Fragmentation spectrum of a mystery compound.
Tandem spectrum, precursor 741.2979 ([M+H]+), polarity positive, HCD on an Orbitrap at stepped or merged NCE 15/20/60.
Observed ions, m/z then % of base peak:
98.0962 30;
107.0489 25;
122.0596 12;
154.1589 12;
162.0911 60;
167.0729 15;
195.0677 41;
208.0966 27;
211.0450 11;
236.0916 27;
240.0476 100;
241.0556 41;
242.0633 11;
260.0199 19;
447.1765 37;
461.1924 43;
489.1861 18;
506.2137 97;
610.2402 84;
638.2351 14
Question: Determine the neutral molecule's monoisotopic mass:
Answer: 740.2914
Question: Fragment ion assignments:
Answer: 610.2402 C32H40N3O5S2+, 506.2137 C25H36N3O4S2+, 461.1924 C24H33N2O3S2+, 240.0476 C14H10NOS+, 162.0911 C10H12NO+
Question: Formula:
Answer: C37H48N4O8S2
Question: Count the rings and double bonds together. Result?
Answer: 16
Question: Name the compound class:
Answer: Amino acids, peptides, and analogues
Question: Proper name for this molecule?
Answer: Odevixibat
Question: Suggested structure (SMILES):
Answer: CCCCC1(CCCC)CN(c2ccccc2)c2cc(SC)c(OCC(=O)NC(C(=O)NC(CC)C(=O)O)c3ccc(O)cc3)cc2S(=O)(=O)N1
